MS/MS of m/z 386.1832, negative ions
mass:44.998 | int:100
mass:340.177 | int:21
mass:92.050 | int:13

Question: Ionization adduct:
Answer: [M+HCOO]-
Question: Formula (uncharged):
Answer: C18H23N5O2
Question: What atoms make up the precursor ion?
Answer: C19H24N5O4-
Question: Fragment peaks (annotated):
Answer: 340.177 C18H22N5O2-, 92.050 C6H6N-
Question: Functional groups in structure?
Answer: amide; pyridine; pyrrolidine
Question: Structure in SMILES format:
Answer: CCCOc1nccnc1N1CCC(NC(=O)Cc2cccnc2)C1
Question: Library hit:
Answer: N-[1-(3-PROPOXYPYRAZIN-2-YL)PYRROLIDIN-3-YL]-2-(PYRIDIN-3-YL)ACETAMIDE
Question: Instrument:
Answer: Orbitrap ID-X
Question: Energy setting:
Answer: NCE 20
